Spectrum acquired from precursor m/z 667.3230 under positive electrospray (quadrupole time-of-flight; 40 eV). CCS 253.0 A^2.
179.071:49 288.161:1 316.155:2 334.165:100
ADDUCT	[2M+H]+
FORMULA	C18H23NO5
PRECURSOR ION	C36H47N2O10+
SMILES	COc1cc(C)c(C(=O)N2CC3CCCC3(C(=O)O)C2)cc1OC
